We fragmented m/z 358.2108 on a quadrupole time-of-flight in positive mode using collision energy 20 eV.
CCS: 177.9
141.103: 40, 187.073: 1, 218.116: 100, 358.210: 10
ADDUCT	[M+H]+
NEUTRAL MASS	357.2028
FORMULA	C18H26F3N3O
PRECURSOR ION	C18H27F3N3O+
SMILES	CC(Cc1ccccc1C(F)(F)F)N(C)C(=O)NCC1CCNCC1
